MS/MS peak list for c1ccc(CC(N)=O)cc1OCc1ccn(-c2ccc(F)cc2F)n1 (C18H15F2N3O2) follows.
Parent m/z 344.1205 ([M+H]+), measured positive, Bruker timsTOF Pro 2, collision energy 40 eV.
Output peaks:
STRONG: 193.0577
MEDIUM: 299.1004; 166.0468; 153.0392
WEAK: 271.1045; 173.0518; 140.0313; 119.0497
Ion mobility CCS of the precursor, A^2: 170.8
